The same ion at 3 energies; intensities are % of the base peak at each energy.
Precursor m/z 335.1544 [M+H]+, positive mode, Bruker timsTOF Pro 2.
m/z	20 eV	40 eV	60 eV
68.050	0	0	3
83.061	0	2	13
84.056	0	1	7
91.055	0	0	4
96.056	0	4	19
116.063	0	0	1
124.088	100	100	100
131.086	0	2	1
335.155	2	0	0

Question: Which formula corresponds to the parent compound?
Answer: C16H22N4O2S
Question: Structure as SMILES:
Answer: O=S(=O)(NC(C)(C)c1n[nH]c(C)n1)c1ccc2c(c1)CCCC2
Question: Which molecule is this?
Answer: N-[2-(5-methyl-1H-1,2,4-triazol-3-yl)propan-2-yl]-5,6,7,8-tetrahydronaphthalene-2-sulfonamide
